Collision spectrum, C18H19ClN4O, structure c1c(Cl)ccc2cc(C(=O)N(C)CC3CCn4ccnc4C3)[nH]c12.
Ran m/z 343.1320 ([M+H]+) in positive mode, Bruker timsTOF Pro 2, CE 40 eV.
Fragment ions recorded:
'343.1318' '0.04', '325.1218' '0.08', '297.0904' '0.04', '178.0063' '0.33', '166.1345' '1.00', '150.0118' '0.04', '135.0923' '0.64', '133.0766' '0.05', '121.0766' '0.05'
Ion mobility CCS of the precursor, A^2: 185.5
